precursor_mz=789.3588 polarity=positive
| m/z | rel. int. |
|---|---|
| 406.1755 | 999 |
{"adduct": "[2M+Na]+", "formula": "C21H25N3O4", "instrument": "Bruker timsTOF Pro 2", "collision_energy": "60 eV", "ccs": "280.6"}
